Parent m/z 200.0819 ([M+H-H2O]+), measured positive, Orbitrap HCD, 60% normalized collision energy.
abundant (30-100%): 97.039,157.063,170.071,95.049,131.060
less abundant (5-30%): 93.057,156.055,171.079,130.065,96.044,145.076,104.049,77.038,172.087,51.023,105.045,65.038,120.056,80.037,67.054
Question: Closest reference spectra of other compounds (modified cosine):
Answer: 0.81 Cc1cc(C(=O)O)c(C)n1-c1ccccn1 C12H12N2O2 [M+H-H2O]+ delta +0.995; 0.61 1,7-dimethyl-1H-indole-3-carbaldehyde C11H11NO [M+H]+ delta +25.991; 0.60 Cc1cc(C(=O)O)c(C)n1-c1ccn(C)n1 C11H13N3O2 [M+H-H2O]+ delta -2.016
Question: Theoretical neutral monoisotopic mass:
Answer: 217.0851
Question: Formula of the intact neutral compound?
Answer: C11H11N3O2
Question: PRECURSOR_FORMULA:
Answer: C11H10N3O+
Question: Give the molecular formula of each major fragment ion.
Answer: 171.079 C10H9N3+; 170.071 C10H8N3+; 157.063 C9H7N3+; 156.055 C9H6N3+; 93.057 C6H7N+
Question: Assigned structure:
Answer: Cc1cc(C(=O)O)c(C)n1-c1ncccn1
